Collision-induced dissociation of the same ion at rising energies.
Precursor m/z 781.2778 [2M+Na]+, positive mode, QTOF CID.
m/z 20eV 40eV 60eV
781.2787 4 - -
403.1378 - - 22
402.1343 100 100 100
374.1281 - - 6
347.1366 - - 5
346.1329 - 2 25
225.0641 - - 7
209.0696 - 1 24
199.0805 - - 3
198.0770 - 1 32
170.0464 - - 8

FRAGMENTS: 198.0770 C10H8N5+
FORMULA: C20H18FN5O2
SMILES: O=C(Nc1ccccc1N1CCCC1=O)c1cn(Cc2cccc(F)c2)nn1
